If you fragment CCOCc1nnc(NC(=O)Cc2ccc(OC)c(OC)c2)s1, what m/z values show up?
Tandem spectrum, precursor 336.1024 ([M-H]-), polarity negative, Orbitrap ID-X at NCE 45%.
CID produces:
HIGH (>30%): 57.9751	219.0765
MID (5-30%): 72.9860	121.0289	136.0523	158.0385	204.0530
LOW (<5%): 68.0010	162.0314
